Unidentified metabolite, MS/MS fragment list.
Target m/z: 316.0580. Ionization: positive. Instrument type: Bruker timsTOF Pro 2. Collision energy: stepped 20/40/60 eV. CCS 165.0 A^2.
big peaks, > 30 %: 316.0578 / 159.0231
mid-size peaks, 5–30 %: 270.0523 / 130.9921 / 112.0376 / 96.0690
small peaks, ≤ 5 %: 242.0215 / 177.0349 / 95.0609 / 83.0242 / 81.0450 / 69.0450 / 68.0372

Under [M+H]+, neutral M equals 316.0580 - 1.0073 = 315.0507 Da.
Tolerance 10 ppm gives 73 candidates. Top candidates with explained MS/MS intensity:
C8H10F4N5O2P -0.3 ppm, 100%
C7H6F5N7O2 +1.3 ppm, 100%
C12H14FN3O2S2 -1.3 ppm, 100%
C9H12F3N3O4S +2.1 ppm, 100%
C13H10N5O3P -4.5 ppm, 100%
Both C9H12F3N3O4S and C7H6F5N7O2 annotate the same product ions, yet the formula is C9H12F3N3O4S (+2.1 ppm, RDBE 4).
Diagnostic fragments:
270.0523 C8H11F3N3O2S+, loss of formic acid (or H2O + CO) (CH2O2)
242.0215 C6H7F3N3O2S+, loss of C3H6O2
112.0376 C3H5F3N+, loss of C6H8N2O4S
96.0690 C5H8N2+, loss of C4H5F3NO4S
95.0609 C5H7N2+, loss of C4H6F3NO4S
81.0450 C4H5N2+, loss of C5H8F3NO4S
68.0372 C3H4N2+, loss of C6H9F3NO4S
Substructure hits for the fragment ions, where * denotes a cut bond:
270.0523 *C(CC(F)(F)F)NS(=O)(=O)c1cnn(CC)c1
242.0215 *C(CC(F)(F)F)NS(=O)(=O)c1cnn(*)c1
112.0376 *NC(*)CC(F)(F)F
96.0690 *c1cnn(CC)c1
The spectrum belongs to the C9H12F3N3O4S compound CCn1cc(S(=O)(=O)NC(CC(F)(F)F)C(=O)O)cn1.
